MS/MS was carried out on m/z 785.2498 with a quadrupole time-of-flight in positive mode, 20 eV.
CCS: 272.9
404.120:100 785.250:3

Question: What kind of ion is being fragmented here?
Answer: [2M+Na]+
Question: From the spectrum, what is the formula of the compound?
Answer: C18H18F3N3O3
